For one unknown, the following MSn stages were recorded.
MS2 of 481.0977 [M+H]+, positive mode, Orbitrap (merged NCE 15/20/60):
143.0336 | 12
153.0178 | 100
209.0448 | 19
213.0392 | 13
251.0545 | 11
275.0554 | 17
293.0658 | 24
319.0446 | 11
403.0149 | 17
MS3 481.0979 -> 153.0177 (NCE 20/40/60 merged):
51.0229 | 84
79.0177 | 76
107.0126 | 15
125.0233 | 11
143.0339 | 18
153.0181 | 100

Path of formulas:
C21H21O13+ -(C14H16O9)-> C7H5O4+
Which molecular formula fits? C21H20O13
State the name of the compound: 11-o-Galloylbergenin
Which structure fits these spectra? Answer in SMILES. COc1c(O)cc2c(c1O)C1OC(COC(=O)c3cc(O)c(O)c(O)c3)C(O)C(O)C1OC2=O
Detected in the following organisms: Peltophorum africanum, Mallotus japonicus, Lotus japonicus, Lotus corniculatus and others
